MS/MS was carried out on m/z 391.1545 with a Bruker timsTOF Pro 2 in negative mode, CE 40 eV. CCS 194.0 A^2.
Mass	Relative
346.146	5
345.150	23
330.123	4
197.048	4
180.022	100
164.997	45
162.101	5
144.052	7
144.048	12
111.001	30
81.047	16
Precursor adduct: [M+HCOO]-. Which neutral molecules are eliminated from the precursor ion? CH2O2 (formic acid from the adduct) to 345.150. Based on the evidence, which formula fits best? C18H23ClN4O. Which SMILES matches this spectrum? CC(NC(=O)N1CCC(c2cncn2C)CC1)c1ccc(Cl)cc1. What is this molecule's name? N-[(1R)-1-(4-chlorophenyl)ethyl]-4-(1-methyl-1H-imidazol-5-yl)piperidine-1-carboxamide.
